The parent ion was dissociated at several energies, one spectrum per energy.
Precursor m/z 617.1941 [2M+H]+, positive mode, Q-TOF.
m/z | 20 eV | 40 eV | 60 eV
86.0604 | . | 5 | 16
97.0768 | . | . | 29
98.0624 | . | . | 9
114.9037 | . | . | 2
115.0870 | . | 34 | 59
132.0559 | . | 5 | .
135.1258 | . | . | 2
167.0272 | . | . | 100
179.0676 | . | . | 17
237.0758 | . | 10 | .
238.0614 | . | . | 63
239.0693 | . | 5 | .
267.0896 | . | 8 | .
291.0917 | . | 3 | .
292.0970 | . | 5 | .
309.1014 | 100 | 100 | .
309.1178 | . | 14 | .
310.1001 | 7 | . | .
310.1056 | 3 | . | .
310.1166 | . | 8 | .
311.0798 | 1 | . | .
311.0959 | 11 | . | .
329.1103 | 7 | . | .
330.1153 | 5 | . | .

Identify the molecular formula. C15H17ClN2O3
What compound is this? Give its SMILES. N1CCN(C(=O)C2COc3ccc(Cl)cc3C2)CCC1=O
